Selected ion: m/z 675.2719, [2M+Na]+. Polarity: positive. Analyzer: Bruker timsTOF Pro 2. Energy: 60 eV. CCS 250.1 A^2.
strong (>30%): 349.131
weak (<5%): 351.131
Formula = C14H22N4O3S
